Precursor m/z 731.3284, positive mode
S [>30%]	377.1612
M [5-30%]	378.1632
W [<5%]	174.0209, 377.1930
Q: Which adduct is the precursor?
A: [2M+Na]+
Q: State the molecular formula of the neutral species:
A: C19H22N4O3
Q: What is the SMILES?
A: CCN1CCN(c2ccccc2NC(=O)c2ccc(C(=O)O)nc2)CC1
Q: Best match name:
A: 5-{[2-(4-ethylpiperazin-1-yl)phenyl]carbamoyl}pyridine-2-carboxylic acid
Q: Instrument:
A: Bruker timsTOF Pro 2
Q: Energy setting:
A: 20/40/60 eV combined
Q: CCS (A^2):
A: 273.8
